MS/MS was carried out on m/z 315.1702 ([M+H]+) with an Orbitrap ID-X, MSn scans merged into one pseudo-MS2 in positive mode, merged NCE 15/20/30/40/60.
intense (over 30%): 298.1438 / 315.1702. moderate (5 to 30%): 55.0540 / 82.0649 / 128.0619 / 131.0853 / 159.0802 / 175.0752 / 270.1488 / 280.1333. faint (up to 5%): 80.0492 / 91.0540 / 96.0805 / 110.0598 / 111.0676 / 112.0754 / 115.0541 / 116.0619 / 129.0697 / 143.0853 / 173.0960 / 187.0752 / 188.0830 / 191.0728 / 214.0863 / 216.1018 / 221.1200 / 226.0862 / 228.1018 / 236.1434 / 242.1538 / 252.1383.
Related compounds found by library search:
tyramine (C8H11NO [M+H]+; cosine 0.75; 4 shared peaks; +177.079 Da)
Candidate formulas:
C18H22N2O3 (-0.4 ppm), C8H20F2N8O3 (+0.9 ppm), C10H26N4O5S (+1.7 ppm), C15H23FN2O4 (-4.0 ppm); 17 CHNOPSFCl formulas within 5 ppm
Best-fit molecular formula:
C18H22N2O3
Precursor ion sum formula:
C18H23N2O3+
Interpreted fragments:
298.1438 C18H20NO3+, 280.1333 C18H18NO2+, 270.1488 C17H20NO2+, 175.0752 C11H11O2+, 159.0802 C11H11O+, 128.0619 C10H8+, 82.0649 C5H8N+, 55.0540 C4H7+
What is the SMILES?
Cc1ccc2c(CN3CCC(C(N)=O)CC3)cc(=O)oc2c1C
